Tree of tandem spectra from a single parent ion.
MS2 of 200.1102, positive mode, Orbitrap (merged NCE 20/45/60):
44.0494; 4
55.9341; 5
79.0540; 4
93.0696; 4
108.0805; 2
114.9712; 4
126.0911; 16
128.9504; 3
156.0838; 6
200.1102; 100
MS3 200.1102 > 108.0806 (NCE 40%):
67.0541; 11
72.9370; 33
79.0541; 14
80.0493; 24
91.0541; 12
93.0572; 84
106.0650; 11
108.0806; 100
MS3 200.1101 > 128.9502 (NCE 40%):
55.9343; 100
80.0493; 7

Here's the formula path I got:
C10H18NOS+ -(C3H8OS)-> C7H10N+
1. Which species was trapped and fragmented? [M+H]+
2. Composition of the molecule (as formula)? C10H17NOS
3. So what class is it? Organoheterocyclic compounds > Azaspirodecane derivatives
4. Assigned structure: CC1OC2(CS1)CN1CCC2CC1
5. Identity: Cevimeline
